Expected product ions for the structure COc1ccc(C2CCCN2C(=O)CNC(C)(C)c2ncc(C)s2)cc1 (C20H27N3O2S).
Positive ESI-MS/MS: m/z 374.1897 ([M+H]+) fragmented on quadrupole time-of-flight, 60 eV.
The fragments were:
73.0110 121
91.0547 84
100.0222 91
105.0706 32
107.0500 34
112.0225 35
119.0500 39
121.0653 92
129.0706 50
140.0535 999
146.0735 147
161.0972 292
CCS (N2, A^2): 188.7
